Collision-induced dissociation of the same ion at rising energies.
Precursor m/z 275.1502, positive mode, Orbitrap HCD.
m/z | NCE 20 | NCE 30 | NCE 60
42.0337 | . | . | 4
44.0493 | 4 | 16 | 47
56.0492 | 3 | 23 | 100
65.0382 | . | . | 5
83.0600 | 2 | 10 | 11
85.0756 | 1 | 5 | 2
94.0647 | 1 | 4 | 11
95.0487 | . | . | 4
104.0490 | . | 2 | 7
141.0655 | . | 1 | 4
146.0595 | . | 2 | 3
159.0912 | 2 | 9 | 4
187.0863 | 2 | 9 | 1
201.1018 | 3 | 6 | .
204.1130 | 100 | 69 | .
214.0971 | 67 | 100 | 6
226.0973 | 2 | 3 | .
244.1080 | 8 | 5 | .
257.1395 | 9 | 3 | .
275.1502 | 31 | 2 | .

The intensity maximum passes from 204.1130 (C11H14N3O+) at low energy to 56.0492 (C3H6N+) at high energy.
- What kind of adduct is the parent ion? [M+H]+
- Write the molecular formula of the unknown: C14H18N4O2
- Proposed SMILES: CNCC(=O)Nc1c(C)n(C)n(-c2ccccc2)c1=O
